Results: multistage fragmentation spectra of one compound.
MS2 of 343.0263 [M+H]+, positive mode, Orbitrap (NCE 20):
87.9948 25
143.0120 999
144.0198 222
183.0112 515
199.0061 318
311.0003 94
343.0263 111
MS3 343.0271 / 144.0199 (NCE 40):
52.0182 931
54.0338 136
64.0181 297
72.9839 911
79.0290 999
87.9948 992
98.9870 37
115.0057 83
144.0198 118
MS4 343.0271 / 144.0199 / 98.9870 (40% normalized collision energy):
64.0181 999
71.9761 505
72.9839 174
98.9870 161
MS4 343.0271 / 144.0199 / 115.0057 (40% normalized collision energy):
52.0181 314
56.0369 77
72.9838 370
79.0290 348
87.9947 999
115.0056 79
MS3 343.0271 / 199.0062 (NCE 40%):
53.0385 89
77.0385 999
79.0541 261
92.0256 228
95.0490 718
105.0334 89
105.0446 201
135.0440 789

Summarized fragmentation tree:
C12H12ClN4O4S+, minus C4H5ClN4 gives C8H7O4S+
{"formula": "C12H11ClN4O4S", "smiles": "COC(=O)c1ccccc1S(=O)(=O)NNc1ccc(Cl)nn1"}
